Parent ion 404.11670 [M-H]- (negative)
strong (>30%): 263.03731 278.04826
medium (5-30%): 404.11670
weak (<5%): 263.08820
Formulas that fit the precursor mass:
C20H23NO6S (-1.6 ppm), C10H19ClF3N9O3 (-2.9 ppm), C14H29Cl2N3O4S (-4.0 ppm), C13H28NO9PS (+4.3 ppm), C15H27Cl2F2N3OS (+4.9 ppm); 76 CHNOPSFCl formulas within 5 ppm
Give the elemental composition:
C20H23NO6S
Exercise: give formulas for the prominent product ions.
278.04826 C13H12NO4S-; 263.03731 C13H11O4S-
Any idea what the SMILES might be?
COc1ccccc1Oc1ccc(S(=O)(=O)NC2(C(=O)O)CCCCC2)cc1
MS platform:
Orbitrap ID-X
Collision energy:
NCE 30%
